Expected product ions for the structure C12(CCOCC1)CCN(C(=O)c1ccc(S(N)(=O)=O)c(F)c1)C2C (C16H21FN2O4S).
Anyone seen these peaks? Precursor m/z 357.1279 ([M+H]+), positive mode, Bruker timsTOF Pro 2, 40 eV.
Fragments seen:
{"peaks": [[67.055,2,"C5H7+"],[77.039,4,"C6H5+"],[79.055,5,"C6H7+"],[91.054,3,"C7H7+"],[93.070,15,"C7H9+"],[95.086,12,"C7H11+"],[105.071,3],[109.102,4,"C8H13+"],[121.101,6,"C9H13+"],[138.035,3,"C7H5FNO+"],[139.019,7],[152.051,5,"C8H7FNO+"],[201.997,100,"C7H5FNO3S+"],[219.023,5,"C7H8FN2O3S+"],[357.128,7,"C16H22FN2O4S+"]]}
